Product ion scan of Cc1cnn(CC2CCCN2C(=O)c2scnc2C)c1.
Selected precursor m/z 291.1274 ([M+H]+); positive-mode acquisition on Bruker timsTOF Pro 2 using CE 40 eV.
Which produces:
126.002:100 209.075:47 98.007:6 211.071:3 139.033:3 70.995:2
